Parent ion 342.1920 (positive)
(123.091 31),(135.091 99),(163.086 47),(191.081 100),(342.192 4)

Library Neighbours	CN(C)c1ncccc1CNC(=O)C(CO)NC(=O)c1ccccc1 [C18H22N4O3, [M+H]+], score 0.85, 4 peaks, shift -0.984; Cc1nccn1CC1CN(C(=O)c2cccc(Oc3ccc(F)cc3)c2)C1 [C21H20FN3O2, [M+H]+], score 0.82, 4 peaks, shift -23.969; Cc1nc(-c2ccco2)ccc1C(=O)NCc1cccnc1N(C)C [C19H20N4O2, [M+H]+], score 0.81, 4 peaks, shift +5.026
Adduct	[M+H]+
Formula	C18H23N5O2
Fragments	191.081 C10H11N2O2+, 163.086 C9H11N2O+, 135.091 C8H11N2+, 123.091 C7H11N2+
Groups	amide; pyridine
Smiles	CC(C(=O)NCc1cccnc1N(C)C)n1nc2c(cc1=O)CCC2
Instrument	Orbitrap ID-X
Collision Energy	NCE 30%
